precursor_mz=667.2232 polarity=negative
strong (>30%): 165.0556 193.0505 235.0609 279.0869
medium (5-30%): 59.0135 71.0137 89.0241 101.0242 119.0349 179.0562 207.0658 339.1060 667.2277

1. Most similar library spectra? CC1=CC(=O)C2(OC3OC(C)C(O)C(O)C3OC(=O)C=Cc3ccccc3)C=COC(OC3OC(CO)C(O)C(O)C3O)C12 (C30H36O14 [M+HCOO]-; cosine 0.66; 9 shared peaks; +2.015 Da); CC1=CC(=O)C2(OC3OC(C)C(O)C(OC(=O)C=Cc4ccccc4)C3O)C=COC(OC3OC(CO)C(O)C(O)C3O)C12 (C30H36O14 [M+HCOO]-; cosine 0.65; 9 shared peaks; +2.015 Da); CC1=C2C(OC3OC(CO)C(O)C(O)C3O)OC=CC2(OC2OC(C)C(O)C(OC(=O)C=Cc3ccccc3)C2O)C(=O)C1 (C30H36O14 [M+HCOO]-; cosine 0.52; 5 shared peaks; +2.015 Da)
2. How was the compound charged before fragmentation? [M-H]-
3. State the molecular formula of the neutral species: C31H40O16
4. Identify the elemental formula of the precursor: C31H39O16-
5. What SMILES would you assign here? COc1ccc(C=CC(=O)OC2C(C)OC(OC3C=C(CO)C4C(OC5OC(CO)C(O)C(O)C5O)OC=CC34)C(O)C2O)cc1O
6. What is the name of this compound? Scropheanoside I
7. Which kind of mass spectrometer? Orbitrap ID-X
8. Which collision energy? NCE 20
